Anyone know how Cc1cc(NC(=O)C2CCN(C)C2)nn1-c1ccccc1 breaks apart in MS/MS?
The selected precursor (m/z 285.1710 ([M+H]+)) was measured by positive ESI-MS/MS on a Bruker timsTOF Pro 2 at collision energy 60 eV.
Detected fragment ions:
strong (>30%): 69.0334 [C4H5O+] 77.0387 [C6H5+] 82.0653 [C5H8N+] 84.0808 [C5H10N+] 117.0579 118.0646 130.0655 133.0761 142.0527 [C9H6N2+] 157.0763 [C10H9N2+]
medium (5-30%): 89.0385 94.0649 [C6H8N+] 103.0545 116.0499 132.0683 156.0684 [C10H8N2+] 174.1033 [C10H12N3+] 184.0870 [C11H10N3+]
Collision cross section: 172.1
